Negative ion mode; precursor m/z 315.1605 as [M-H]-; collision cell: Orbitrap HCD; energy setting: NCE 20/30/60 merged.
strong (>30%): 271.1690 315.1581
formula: C19H24O4
precursor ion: C19H23O4-
smiles: C=CC1(C)C=C2C(=O)OC(=O)C3=C(CCCC3(C)C)C2(O)CC1
name: 11a-Hydroxy-4,4,9-trimethyl-9-vinyl-1,2,3,4,9,10,11,11a-octahydrodibenzo[c,e]oxepine-5,7-dione
